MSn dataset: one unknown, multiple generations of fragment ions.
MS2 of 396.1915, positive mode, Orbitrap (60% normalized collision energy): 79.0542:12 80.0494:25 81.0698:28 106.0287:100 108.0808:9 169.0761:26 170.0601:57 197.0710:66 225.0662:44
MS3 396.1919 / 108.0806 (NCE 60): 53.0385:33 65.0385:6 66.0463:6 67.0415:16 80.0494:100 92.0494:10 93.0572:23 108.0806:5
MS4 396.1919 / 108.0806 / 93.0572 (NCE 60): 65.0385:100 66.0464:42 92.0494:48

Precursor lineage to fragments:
C22H26N3O4+, minus C15H16N2O4 gives C7H10N+, minus CH3 gives C6H7N+
How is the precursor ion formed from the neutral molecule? [M+H]+
Elemental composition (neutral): C22H25N3O4
Structure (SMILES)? CCOC1CC(NC(=O)c2cccc(NC(=O)c3cccnc3)c2)C12CCCO2
